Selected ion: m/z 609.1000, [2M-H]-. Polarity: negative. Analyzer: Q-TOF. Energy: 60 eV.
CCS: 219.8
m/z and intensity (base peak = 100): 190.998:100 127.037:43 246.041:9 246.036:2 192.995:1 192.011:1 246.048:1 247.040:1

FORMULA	C12H13F2NO4S
GROUPS	carboxylic acid; sulfonamide; benzene ring
SMILES	C=CCN(CC(=O)O)S(=O)(=O)c1cccc(C(F)F)c1
